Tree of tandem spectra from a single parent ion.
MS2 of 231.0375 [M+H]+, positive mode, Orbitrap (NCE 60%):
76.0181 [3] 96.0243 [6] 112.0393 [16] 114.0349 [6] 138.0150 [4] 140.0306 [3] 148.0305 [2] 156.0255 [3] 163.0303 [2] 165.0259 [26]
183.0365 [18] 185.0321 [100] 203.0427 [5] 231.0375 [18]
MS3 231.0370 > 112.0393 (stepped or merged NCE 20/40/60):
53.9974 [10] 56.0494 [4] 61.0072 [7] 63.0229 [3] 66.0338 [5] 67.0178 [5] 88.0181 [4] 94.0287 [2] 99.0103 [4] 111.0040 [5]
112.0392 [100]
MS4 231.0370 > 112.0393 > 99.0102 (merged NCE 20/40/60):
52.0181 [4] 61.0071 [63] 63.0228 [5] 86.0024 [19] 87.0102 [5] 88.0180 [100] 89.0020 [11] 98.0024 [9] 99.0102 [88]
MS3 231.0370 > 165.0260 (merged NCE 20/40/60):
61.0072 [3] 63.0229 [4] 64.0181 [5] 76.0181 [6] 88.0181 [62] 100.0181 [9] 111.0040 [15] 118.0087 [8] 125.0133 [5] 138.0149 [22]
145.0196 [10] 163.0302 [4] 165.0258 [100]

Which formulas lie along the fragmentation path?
C9H6F3N2O2+ -(CH3FO2)-> C8H3F2N2+
FORMULA	C9H5F3N2O2
SMILES	O=C(O)c1cccn2cc(C(F)(F)F)nc12
